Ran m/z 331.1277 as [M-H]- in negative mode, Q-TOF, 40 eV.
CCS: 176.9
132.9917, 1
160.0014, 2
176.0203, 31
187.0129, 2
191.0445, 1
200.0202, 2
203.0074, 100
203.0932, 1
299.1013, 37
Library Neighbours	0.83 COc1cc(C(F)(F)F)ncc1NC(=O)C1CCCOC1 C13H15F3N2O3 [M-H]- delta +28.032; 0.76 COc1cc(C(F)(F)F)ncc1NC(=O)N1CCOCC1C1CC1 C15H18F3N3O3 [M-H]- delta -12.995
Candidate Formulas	C15H19F3N2O3 (+0.6 ppm), C17H23ClF2O2 (-1.5 ppm), C12H21ClN6O3 (-4.2 ppm), C23H18F2 (-8.1 ppm); 61 CHNOPSFCl formulas within 10 ppm
Formula	C15H19F3N2O3
Fragments	299.1013 C14H14F3N2O2-; 203.0074 C7H2F3N2O2-; 176.0203 C6H3F3N2O-
Smiles	COc1cc(C(F)(F)F)ncc1NC(=O)CCC1CCCOC1
